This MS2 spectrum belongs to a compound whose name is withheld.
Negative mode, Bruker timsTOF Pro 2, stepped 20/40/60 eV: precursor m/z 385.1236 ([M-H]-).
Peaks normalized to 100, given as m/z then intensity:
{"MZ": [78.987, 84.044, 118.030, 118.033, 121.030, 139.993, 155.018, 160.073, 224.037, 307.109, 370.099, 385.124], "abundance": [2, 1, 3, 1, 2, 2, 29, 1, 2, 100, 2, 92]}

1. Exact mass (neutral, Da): 386.1300
2. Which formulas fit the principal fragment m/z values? 155.018 C7H7O2S-
3. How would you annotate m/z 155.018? C7H7O2S-
4. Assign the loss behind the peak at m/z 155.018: C13H14N2O2
5. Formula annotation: C20H22N2O4S
6. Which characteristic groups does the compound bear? amide, lactam, sulfone, benzene ring
7. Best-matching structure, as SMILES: C1CC(=O)N(c2cccc(C(=O)NC(C)c3ccc(S(C)(=O)=O)cc3)c2)C1
